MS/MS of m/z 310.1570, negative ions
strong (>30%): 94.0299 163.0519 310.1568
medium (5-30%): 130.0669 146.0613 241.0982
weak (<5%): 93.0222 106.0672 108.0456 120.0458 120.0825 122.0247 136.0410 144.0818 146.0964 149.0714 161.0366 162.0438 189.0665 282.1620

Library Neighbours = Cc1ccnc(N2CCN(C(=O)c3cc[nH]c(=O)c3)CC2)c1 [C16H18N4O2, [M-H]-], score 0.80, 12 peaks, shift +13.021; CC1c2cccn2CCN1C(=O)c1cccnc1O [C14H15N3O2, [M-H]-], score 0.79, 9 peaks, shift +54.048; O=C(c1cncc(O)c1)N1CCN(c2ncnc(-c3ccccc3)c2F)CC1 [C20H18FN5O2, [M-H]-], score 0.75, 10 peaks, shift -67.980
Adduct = [M-H]-
Neutral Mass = 311.1634
Formula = C18H21N3O2
Name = 4-[4-(2,3-dimethylphenyl)piperazine-1-carbonyl]-1,2-dihydropyridin-2-one
Smiles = Cc1cccc(N2CCN(C(=O)c3cc[nH]c(=O)c3)CC2)c1C
Instrument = Bruker timsTOF Pro 2
Collision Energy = 40 eV
Ccs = 189.3
